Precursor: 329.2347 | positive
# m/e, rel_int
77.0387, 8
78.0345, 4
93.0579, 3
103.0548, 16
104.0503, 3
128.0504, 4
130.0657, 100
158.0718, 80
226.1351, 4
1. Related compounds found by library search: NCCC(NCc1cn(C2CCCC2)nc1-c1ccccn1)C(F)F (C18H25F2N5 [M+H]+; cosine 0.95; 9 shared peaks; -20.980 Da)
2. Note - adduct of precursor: [M+H]+
3. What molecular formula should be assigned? C19H28N4O
4. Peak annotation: 158.0718 C9H8N3+; 130.0657 C9H8N+; 78.0345 C5H4N+
5. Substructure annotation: alcohol, secondary amine, pyridine, pyrazole
6. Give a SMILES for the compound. c1(-c2ccccn2)nn(C2CCCC2)cc1CNCC(O)C(C)C
7. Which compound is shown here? 1-({[1-cyclopentyl-3-(pyridin-2-yl)-1H-pyrazol-4-yl]methyl}amino)-3-methylbutan-2-ol
8. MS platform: Bruker timsTOF Pro 2
9. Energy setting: 60 eV
10. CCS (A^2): 186.7
